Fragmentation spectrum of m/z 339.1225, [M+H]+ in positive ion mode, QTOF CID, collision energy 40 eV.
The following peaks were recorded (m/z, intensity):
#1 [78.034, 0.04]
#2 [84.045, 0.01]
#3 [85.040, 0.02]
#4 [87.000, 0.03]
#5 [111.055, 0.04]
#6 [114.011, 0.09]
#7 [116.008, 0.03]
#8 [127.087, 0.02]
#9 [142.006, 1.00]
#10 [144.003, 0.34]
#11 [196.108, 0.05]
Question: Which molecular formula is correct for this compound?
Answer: C15H19ClN4O3
Question: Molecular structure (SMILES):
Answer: n1nc(C2CN(C(=O)c3cc(Cl)cn3C)CCO2)oc1C(C)C
